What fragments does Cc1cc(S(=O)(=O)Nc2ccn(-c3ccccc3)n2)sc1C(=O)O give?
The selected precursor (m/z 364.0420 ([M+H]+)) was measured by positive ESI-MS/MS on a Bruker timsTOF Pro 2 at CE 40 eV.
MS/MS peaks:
masses: [298.0654, 159.0797, 158.0720, 131.0612, 130.0656, 119.0611, 104.0507, 103.0548, 92.0500, 77.0384]
heights: [4, 100, 87, 17, 12, 2, 6, 4, 5, 3]
ann: [null, null, "C9H8N3+", null, null, null, null, null, null, "C6H5+"]
CCS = 182.6
